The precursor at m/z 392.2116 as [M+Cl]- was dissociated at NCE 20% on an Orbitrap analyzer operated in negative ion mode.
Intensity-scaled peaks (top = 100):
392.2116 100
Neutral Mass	357.2416
Formula	C21H31N3O2
